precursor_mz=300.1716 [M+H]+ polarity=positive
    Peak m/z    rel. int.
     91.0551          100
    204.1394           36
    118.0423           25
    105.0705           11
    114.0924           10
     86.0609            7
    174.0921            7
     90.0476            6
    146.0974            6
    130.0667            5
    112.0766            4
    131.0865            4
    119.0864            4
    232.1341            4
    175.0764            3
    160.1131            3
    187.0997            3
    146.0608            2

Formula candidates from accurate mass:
C9H23ClFN7O (+2.2 ppm), C15H26NO3P (-2.4 ppm), C8H23FN7O2P (+2.8 ppm), C17H21N3O2 (+3.2 ppm); 22 CHNOPSFCl formulas within 10 ppm
Give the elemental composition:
C17H21N3O2
Looking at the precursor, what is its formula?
C17H22N3O2+
Which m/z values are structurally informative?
91.0551 = benzyl/tropylium
SMILES:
CC1CN(C(=O)c2ccc(Cn3ccnc3)cc2)CC(C)O1
Which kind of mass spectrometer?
Bruker timsTOF Pro 2
CE:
40 eV
CCS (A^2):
185.8
